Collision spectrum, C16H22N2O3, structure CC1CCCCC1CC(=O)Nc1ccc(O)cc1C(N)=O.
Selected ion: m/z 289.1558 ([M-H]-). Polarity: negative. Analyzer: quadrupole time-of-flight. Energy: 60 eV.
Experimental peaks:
# Intense [above 30% of base peak]
107.038 [C6H5NO-], 132.033 [C7H4N2O-], 133.041 [C7H5N2O-]
# Moderate [5-30%]
108.046 [C6H6NO-], 174.042 [C9H6N2O2-]
# Faint [below 5%]
134.023 [C7H4NO2-]
CCS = 174.0
